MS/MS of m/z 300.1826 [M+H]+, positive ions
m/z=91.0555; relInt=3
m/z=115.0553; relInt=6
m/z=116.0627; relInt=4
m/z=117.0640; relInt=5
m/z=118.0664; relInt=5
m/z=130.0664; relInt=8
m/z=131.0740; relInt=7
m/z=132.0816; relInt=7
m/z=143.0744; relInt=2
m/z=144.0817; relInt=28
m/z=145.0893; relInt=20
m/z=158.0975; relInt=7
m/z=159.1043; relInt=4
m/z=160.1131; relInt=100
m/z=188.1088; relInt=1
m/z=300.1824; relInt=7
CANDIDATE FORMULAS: C16H21N5O (+2.4 ppm), C15H26ClN3O (-3.7 ppm), C16H29NS2 (+3.9 ppm), C11H21F4N5 (+6.7 ppm), C12H27ClFN3O2 (-7.6 ppm); 16 CHNOPSFCl formulas within 10 ppm
FORMULA: C16H21N5O
FRAGMENTS: 160.1131 C11H14N+, 158.0975 C11H12N+, 145.0893 C10H11N+, 144.0817 C10H10N+, 130.0664 C9H8N+
SMILES: CC(NC(=O)C1(c2ccc(N(C)C)cc2)CC1)c1nc[nH]n1
INSTRUMENT: Bruker timsTOF Pro 2
COLLISION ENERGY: stepped 20/40/60 eV
CCS: 175.4
